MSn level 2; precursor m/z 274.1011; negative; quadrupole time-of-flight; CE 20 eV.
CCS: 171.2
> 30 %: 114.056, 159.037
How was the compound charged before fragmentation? [M-H]-
How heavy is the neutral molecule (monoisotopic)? 275.1081
Neutral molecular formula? C11H15F2N3O3
Exercise: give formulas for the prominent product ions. 114.056 C5H8NO2-
Structural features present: alcohol, urea, pyridine
Can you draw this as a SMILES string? O=C(Nc1ccc(OC(F)F)nc1)NC(C)(C)CO
